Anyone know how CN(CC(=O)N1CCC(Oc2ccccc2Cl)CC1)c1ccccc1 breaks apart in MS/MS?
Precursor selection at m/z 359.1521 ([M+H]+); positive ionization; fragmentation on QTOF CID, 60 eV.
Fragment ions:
| m/z | rel. int. | ion |
|---|---|---|
| 77.040 | 10 | C6H5+ |
| 91.055 | 3 | C7H7+ |
| 103.055 | 5 | C8H7+ |
| 104.051 | 7 | C7H6N+ |
| 105.058 | 11 | C7H7N+ |
| 118.066 | 7 | C8H8N+ |
| 120.082 | 100 | C8H10N+ |
